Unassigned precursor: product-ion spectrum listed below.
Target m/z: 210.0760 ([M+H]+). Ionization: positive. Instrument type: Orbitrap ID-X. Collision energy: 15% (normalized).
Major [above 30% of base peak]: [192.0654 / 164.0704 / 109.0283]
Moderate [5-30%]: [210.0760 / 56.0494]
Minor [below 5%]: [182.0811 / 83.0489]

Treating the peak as [M+H]+ leaves a neutral of 210.0760 - 1.0073 = 209.0687 Da.
Within 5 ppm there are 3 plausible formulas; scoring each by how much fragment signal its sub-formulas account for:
C10H11NO4 -0.4 ppm, 100%
C8H13F2NOS +0.6 ppm, 46%
C5H12ClN5O2 +3.7 ppm, 6%
The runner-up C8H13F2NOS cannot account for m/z 164.0704, which C10H11NO4 explains as C9H10NO2+.
Fragment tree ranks C10H11NO4 first (-0.4 ppm, RDBE 6).
Assign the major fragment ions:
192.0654 C10H10NO3+, loss of water (H2O)
164.0704 C9H10NO2+, loss of formic acid (or H2O + CO) (CH2O2)
109.0283 C6H5O2+, loss of C4H7NO2
56.0494 C3H6N+, loss of C7H6O4
Result: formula C10H11NO4, SMILES Cc1ccoc1C(=O)NC1(C(=O)O)CC1
Remember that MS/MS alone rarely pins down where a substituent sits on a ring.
